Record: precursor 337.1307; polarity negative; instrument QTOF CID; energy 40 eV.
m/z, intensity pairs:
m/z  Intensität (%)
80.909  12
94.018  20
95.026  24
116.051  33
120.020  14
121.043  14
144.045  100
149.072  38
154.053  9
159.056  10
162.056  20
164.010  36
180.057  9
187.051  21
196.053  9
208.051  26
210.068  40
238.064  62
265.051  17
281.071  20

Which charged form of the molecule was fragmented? [M-H]-
Monoisotopic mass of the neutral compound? 338.1379
Formula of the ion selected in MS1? C18H17N4O3-
Which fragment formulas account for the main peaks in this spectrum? 238.064 C13H8N3O2-, 210.068 C12H8N3O-, 208.051 C12H6N3O-, 187.051 C10H7N2O2-, 149.072 C8H9N2O-, 144.045 C9H6NO-, 116.051 C8H6N-, 95.026 C4H3N2O-
Fragment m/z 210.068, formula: C12H8N3O-
Product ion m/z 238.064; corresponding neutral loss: C5H9NO
Give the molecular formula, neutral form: C18H18N4O3
How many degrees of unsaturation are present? 12
Detected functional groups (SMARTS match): amide, benzene ring
Proposed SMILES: NC(=O)C1Cc2ccccc2N1C(=O)c1cnc(OCC2CC2)cn1
Proper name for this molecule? (2S)-1-[5-(cyclopropylmethoxy)pyrazine-2-carbonyl]-2,3-dihydro-1H-indole-2-carboxamide
